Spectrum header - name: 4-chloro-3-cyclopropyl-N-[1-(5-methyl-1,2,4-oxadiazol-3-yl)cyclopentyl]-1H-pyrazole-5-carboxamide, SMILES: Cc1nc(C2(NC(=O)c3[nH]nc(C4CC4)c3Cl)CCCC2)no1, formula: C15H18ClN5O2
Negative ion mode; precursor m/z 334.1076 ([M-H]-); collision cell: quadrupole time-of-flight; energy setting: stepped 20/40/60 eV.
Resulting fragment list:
Product m/z	Relative %	annotation
83.0260	100	C3H3N2O-
141.0230	8	C6H6ClN2-
148.0880	6	C8H10N3-
250.0750	5	C12H13ClN3O-
274.0862	15	C13H13ClN5-
292.0981	3	C13H15ClN5O-
334.1084	25	C15H17ClN5O2-
